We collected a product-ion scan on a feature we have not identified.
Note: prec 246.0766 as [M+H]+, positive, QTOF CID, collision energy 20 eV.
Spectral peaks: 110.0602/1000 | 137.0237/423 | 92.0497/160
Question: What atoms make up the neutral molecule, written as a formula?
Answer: C13H11NO4
Question: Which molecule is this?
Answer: (pyridin-2-yl)methyl 2,4-dihydroxybenzoate
Question: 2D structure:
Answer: O=C(OCc1ccccn1)c1ccc(O)cc1O
